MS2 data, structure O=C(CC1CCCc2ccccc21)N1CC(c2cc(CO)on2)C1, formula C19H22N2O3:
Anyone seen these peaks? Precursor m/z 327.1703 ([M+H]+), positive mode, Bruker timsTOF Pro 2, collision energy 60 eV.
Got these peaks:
Big peaks at m/z 91.054 [C7H7+] / 131.086 [C10H11+].
Mid-size peaks at m/z 80.049 [C5H6N+] / 108.045 [C6H6NO+] / 115.055 [C9H7+] / 116.062 [C9H8+] / 126.056 [C6H8NO2+] / 129.071 [C10H9+].
Small peaks at m/z 68.049 [C4H6N+] / 95.060 [C5H7N2+] / 103.055 [C8H7+] / 128.062 [C10H8+].
